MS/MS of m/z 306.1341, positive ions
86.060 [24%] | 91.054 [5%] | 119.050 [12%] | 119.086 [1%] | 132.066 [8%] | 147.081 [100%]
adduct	[M+H]+
candidate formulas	C16H19NO5 (+1.6 ppm), C13H20FNO6 (-2.1 ppm), C14H24FNOS2 (-5.0 ppm), C17H20FNOS (+6.1 ppm), C20H19NS (+9.8 ppm); 30 CHNOPSFCl formulas within 10 ppm
formula	C16H19NO5
diagnostic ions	91.054 = benzyl/tropylium
smiles	O=C(Cc1ccc2c(c1)CCCO2)N1CCOCC1C(=O)O
instrument	Bruker timsTOF Pro 2
collision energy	40 eV
ccs	172.4
